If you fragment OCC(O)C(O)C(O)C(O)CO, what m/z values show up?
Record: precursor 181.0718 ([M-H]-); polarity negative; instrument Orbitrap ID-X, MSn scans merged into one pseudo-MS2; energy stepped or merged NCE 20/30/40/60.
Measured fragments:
181.0712=100 "C6H13O6-"|59.0134=67 "C2H3O2-"|71.0134=64 "C3H3O2-"|101.0240=50 "C4H5O3-"|89.0240=36 "C3H5O3-"|55.0186=25 "C3H3O-"|73.0290=22 "C3H5O2-"|43.0185=10 "C2H3O-"|41.0029=10 "C2HO-"|85.0291=9 "C4H5O2-"|163.0607=8 "C6H11O5-"|113.0240=8 "C5H5O3-"|44.9978=6|119.0347=6 "C4H7O4-"
